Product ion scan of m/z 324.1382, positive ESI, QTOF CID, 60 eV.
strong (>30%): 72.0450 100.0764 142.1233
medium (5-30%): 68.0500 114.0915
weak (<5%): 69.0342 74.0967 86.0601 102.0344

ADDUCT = [M+H]+
NEUTRAL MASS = 323.1304
PRECURSOR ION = C15H22N3O3S+
FORMULA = C15H21N3O3S
RDBE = 7
GROUPS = amide; nitrile; sulfonamide; benzene ring
SMILES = CCN(CC)C(=O)CCCNS(=O)(=O)c1ccccc1C#N
